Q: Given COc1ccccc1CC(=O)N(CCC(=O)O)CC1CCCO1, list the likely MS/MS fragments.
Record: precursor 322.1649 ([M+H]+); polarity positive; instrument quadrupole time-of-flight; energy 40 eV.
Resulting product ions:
strong (>30%): 91.0549 [C7H7+] 114.0920 [C6H12NO+] 121.0657 [C8H9O+]
medium (5-30%): 70.0659 [C4H8N+] 85.0652 [C5H9O+] 93.0705 [C7H9+] 174.1136 [C8H16NO3+]
weak (<5%): 96.0816 [C6H10N+] 156.1031 [C8H14NO2+]
